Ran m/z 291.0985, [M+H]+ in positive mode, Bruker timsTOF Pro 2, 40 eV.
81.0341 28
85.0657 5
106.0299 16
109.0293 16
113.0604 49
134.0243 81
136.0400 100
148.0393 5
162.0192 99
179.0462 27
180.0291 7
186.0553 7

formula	C14H14N2O5
groups	ester; amide; methoxy; benzene ring
smiles	COC(=O)C1(COc2ccc3oc(C(N)=O)nc3c2)CC1
name	methyl 1-{[(2-carbamoyl-1,3-benzoxazol-5-yl)oxy]methyl}cyclopropane-1-carboxylate
